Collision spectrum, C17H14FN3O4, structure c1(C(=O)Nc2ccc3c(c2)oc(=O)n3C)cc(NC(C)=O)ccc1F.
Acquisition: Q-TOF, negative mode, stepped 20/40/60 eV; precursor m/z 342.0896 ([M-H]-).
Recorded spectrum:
Large (above 30% of base peak):
110.0419 [C6H5FN-],132.0460 [C8H6NO-],152.0521 [C8H7FNO-],342.0900 [C17H13FN3O4-]
Medium (5-30%):
82.0306,90.0354 [C6H4N-],161.0361 [C8H5N2O2-],189.0301 [C9H5N2O3-]
CCS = 185.6
